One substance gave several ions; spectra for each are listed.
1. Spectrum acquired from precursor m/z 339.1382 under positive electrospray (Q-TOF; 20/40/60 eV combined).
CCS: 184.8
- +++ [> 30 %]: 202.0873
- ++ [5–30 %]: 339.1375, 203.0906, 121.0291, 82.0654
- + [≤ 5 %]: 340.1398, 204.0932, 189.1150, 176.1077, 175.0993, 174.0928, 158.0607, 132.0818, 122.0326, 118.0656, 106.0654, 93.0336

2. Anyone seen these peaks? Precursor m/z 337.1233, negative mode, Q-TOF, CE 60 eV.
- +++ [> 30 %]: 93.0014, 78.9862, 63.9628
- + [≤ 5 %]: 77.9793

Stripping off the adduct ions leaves 338.1309 from 339.1382 as [M+H]+, 338.1306 from 337.1233 as [M-H]-.
Q: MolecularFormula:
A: C16H22N2O4S
Q: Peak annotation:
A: from the [M-H]- precursor, 93.0014 C2H5O2S-; 78.9862 CH3O2S-; 63.9628 O2S-
Q: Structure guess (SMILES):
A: CCS(=O)(=O)CCNC(=O)c1ccc(N2CCCCC2=O)cc1
